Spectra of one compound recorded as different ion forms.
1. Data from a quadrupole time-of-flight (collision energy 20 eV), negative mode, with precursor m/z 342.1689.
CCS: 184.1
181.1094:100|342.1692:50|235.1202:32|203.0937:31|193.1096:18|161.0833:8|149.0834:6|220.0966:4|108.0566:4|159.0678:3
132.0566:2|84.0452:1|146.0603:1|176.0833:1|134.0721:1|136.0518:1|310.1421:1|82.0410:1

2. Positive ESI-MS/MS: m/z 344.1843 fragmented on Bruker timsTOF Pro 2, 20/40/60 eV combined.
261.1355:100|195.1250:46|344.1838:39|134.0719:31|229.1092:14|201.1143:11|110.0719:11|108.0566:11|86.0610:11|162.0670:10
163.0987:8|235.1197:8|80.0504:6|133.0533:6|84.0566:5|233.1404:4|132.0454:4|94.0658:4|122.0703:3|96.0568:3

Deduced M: 343.1762 from 342.1689 as [M-H]-; 343.1770 from 344.1843 as [M+H]+.
FORMULA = C16H21N7O2
FRAGMENTS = from the [M+H]+ precursor, 261.1355 C13H17N4O2+; 229.1092 C12H13N4O+; 201.1143 C11H13N4+; 195.1250 C9H15N4O+; 134.0719 C7H8N3+
SMILES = COC1CC(c2nc(C)n[nH]2)N(Cc2cc(-c3cnn(C)c3)no2)C1
